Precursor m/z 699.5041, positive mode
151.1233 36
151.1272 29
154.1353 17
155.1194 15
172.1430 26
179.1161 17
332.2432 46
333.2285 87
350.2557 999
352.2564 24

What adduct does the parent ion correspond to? [2M+H]+
MolecularFormula: C18H31N5O2
Q: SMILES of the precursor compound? CCc1nn(C)c(CC)c1CC(=O)N1CCCC(C(=O)NCCN)C1
Identified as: N-(2-aminoethyl)-1-[2-(3,5-diethyl-1-methyl-1H-pyrazol-4-yl)acetyl]piperidine-3-carboxamide
Instrument: Bruker timsTOF Pro 2
Energy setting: 20/40/60 eV combined
CCS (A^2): 260.4
